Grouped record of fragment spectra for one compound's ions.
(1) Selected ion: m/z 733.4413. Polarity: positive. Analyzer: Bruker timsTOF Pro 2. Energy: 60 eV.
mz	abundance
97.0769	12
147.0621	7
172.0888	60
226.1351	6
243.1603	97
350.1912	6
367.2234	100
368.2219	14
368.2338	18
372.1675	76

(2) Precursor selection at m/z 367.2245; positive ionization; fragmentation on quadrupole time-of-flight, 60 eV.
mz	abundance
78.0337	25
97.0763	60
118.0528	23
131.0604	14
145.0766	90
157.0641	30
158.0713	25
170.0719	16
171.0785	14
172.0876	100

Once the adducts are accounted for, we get 366.2170 from 733.4413 as [2M+H]+; 366.2172 from 367.2245 as [M+H]+.
1. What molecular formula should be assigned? C20H26N6O
2. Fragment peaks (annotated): from the [M+H]+ precursor, 172.0876 C10H10N3+; 158.0713 C9H8N3+; 145.0766 C9H9N2+; 97.0763 C5H9N2+; 78.0337 C5H4N+
3. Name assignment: 5-amino-6-[7,7-dimethyl-1-(pyridin-2-yl)-1H,4H,5H,6H,7H,8H-pyrazolo[4,3-c]azepin-5-yl]-6-oxohexanenitrile
4. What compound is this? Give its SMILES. CC1(C)Cc2c(cnn2-c2ccccn2)CN(C(=O)C(N)CCCC#N)C1
